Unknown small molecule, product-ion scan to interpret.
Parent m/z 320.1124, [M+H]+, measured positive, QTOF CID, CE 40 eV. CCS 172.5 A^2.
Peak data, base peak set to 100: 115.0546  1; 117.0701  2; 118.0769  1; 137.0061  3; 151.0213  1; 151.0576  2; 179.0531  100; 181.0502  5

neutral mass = 319.1042
formula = C17H18FNO2S
rdbe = 9
groups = amide; methoxy; benzene ring; thiophene; aryl fluoride
smiles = COc1cccc(F)c1NC(=O)c1cc2c(s1)CCC(C)C2
